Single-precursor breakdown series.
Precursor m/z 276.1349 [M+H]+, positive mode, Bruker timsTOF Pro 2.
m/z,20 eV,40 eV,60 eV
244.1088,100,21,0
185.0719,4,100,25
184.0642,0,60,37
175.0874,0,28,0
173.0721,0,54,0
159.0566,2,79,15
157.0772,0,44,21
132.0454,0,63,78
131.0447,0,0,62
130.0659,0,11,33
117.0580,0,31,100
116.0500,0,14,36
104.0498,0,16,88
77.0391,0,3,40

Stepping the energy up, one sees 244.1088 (C13H14N3O2+) lose its lead to 117.0580 (C8H7N+).
Fragments: 244.1088 C13H14N3O2+; 185.0719 C11H9N2O+; 184.0642 C11H8N2O+; 175.0874 C10H11N2O+; 173.0721 C10H9N2O+; 159.0566 C9H7N2O+; 157.0772 C10H9N2+; 132.0454 C8H6NO+
Formula: C14H17N3O3
Smiles: COCc1nc2cc(NC3CCN(C)C3=O)ccc2o1
